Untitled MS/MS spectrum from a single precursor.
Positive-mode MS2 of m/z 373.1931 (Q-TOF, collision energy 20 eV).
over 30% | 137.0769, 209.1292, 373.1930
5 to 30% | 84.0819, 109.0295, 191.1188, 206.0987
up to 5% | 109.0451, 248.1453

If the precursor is [M+H]+, then M = 373.1931 - 1.0073 = 372.1858 Da.
Taking C21H25FN2O3 from the 68 candidates at 10 ppm (+2.4 ppm error, RDBE 10).
Explained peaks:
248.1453 C15H19FNO+, loss of C6H7NO2
206.0987 C12H13FNO+, loss of C9H13NO2
137.0769 C9H10F+, loss of C12H16N2O3
109.0451 C7H6F+, loss of C14H20N2O3; fluorobenzyl
84.0819 C5H10N+, loss of C16H16FNO3; tetrahydropyridinium (piperidine type)
Annotation: Cc1occc1C(=O)NC1CCN(C(=O)C(C)(C)c2cccc(F)c2)CC1, C21H25FN2O3
